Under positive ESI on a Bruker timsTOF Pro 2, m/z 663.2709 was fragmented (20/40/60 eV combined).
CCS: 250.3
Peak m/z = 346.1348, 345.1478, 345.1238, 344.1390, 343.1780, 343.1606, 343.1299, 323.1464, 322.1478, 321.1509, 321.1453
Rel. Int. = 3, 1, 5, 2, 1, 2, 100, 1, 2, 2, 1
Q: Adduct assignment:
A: [2M+Na]+
Q: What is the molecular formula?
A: C16H21ClN4O
